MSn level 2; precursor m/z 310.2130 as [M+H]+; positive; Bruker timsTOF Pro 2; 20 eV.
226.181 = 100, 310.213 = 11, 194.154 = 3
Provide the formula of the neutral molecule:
C16H27N3O3
Assign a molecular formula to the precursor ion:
C16H28N3O3+
Functional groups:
methoxy; secondary amine
Proposed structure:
COC1CCC(NC(c2nc(C)no2)C2CCOCC2)CC1
